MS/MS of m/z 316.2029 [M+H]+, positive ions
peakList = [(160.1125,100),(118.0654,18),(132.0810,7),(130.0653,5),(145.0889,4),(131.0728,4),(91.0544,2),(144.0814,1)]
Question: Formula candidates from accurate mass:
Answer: C8H26FN9OS (-2.8 ppm), C17H30ClNO2 (-2.8 ppm), C18H25N3O2 (+3.0 ppm), C13H26ClN7 (+5.7 ppm), C23H25N (-9.8 ppm); 19 CHNOPSFCl formulas within 10 ppm
Question: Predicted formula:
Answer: C18H25N3O2
Question: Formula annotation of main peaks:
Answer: 160.1125 C11H14N+; 145.0889 C10H11N+; 132.0810 C9H10N+; 131.0728 C9H9N+; 130.0653 C9H8N+; 118.0654 C8H8N+
Question: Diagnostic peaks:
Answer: 91.0544 = benzyl/tropylium
Question: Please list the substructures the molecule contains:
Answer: amide, lactam, aniline nitrogen, benzene ring
Question: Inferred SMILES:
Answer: CC1CCc2ccccc2N1CCC(=O)NC1CCN(C)C1=O
Question: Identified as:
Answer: 3-(2-methyl-1,2,3,4-tetrahydroquinolin-1-yl)-N-(1-methyl-2-oxopyrrolidin-3-yl)propanamide
Question: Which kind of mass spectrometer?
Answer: Bruker timsTOF Pro 2
Question: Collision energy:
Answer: 40 eV
Question: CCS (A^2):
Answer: 173.2
